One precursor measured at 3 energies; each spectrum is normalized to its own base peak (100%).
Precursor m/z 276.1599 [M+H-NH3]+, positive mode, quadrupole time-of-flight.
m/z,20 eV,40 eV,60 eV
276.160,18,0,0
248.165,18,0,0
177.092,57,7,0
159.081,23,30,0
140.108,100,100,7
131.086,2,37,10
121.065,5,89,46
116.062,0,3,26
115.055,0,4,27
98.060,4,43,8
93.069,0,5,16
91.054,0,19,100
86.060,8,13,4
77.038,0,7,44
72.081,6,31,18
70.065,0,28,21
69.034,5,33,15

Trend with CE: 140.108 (C8H14NO+) dominant early, 91.054 (C7H7+) dominant late.
Q: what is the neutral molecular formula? C16H24N2O3
Suggested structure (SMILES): Cc1ccc(OCCCC(=O)NCC(C)(C)C(N)=O)cc1
